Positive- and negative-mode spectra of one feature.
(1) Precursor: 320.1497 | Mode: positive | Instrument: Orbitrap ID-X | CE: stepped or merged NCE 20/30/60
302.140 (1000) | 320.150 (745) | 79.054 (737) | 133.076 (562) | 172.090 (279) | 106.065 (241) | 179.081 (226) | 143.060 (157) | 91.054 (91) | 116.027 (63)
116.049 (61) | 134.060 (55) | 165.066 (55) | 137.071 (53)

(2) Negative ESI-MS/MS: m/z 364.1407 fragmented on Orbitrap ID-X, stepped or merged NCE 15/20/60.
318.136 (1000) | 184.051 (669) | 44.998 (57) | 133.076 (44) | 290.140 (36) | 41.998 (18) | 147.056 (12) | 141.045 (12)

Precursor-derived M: 319.1424 from 320.1497 as [M+H]+; 319.1425 from 364.1407 as [M+HCOO]-.
Molecular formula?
C18H17N5O
Major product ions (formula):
from the [M+H]+ precursor, 302.140 C18H16N5+, 143.060 C9H7N2+, 133.076 C8H9N2+, 116.049 C8H6N+, 79.054 C6H7+
Which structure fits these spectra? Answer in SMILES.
O=C(Nc1cccc(-c2ccn[nH]2)c1)c1ncnc2c1CCCC2
